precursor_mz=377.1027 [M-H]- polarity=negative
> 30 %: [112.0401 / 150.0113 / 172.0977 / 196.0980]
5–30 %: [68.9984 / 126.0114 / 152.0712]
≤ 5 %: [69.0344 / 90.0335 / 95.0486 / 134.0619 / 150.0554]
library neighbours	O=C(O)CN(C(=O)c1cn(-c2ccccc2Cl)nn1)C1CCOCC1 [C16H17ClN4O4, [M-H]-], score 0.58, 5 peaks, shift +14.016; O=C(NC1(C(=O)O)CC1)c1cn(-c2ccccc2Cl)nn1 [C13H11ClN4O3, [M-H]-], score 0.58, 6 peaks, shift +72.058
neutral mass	378.1095
candidate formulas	C17H19ClN4O4 (+1.3 ppm), C12H24F2N2O5S2 (+1.3 ppm), C15H27Cl2F2O2P (+1.6 ppm), C16H24Cl2N2O4 (-3.5 ppm), C20H23FO2S2 (-6.3 ppm); 147 CHNOPSFCl formulas within 10 ppm
formula	C17H19ClN4O4
fragments	172.0977 C8H14NO3-, 152.0712 C8H10NO2-, 112.0401 C5H6NO2-
smiles	O=C(O)CCN(CC1CCCO1)C(=O)c1cn(-c2ccccc2Cl)nn1
instrument	Bruker timsTOF Pro 2
collision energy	60 eV
ccs	198.4
